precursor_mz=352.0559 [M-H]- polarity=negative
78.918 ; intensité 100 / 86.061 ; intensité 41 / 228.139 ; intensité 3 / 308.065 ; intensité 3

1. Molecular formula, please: C16H20BrNO3
2. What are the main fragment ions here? 86.061 C4H8NO-, 78.918 Br-
3. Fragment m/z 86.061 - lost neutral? C12H11BrO2
4. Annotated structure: CC(C)(C(=O)O)C(=O)NC1CCCCc2cc(Br)ccc21
5. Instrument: Bruker timsTOF Pro 2
6. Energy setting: 40 eV
7. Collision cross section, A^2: 180.0
